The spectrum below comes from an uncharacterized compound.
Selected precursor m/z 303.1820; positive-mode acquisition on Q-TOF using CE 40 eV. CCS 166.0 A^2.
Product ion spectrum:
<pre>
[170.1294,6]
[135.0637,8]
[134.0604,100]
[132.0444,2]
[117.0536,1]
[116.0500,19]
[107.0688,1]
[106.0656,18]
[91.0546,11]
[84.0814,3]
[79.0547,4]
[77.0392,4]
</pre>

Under [M+H]+, neutral M equals 303.1820 - 1.0073 = 302.1747 Da.
Within 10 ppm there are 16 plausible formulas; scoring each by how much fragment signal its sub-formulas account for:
C16H22N4O2 +1.5 ppm, 95%
C11H23ClN8 +4.3 ppm, 83%
C9H19FN10O +6.6 ppm, 84%
Formula C16H22N4O2 matches the most product ion signal (+1.5 ppm, 8 rings plus double bonds).
Explained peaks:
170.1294 C8H16N3O+, loss of C8H7NO
134.0604 C8H8NO+, loss of C8H15N3O
116.0500 C8H6N+, loss of C8H17N3O2
106.0656 C7H8N+, loss of C9H15N3O2
91.0546 C7H7+, loss of C9H16N4O2
84.0814 C5H10N+, loss of C11H13N3O2; tetrahydropyridinium (piperidine type)
79.0547 C6H7+, loss of C10H16N4O2
77.0392 C6H5+, loss of C10H18N4O2; phenyl
Assign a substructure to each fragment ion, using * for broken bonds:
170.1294 *N1CCC(N2CCNC2=O)CC1
134.0604 *C(=O)c1ccccc1NC
106.0656 *c1ccccc1NC
84.0814 *C1CCN(*)CC1
The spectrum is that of 1-{1-[2-(methylamino)benzoyl]piperidin-4-yl}imidazolidin-2-one, C16H22N4O2, SMILES CNc1ccccc1C(=O)N1CCC(N2CCNC2=O)CC1.
